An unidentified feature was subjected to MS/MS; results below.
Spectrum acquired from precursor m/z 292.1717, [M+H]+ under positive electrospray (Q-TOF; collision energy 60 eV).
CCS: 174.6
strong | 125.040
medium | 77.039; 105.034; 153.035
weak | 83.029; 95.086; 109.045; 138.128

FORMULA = C17H22FNO2
GROUPS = carboxylic acid, tertiary amine, benzene ring, pyrrolidine, aryl fluoride
SMILES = O=C(O)c1ccc(CN2CCC3(CCCCC3)C2)cc1F
